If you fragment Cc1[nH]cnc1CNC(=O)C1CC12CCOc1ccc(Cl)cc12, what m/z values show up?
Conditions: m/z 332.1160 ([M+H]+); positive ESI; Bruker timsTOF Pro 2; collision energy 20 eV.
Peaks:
# dominant, >30%
95.0609,332.1166
# intermediate, 5-30%
112.0873,221.0368,238.0634
# minor, <5%
83.0609,193.0423
CCS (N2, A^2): 187.7
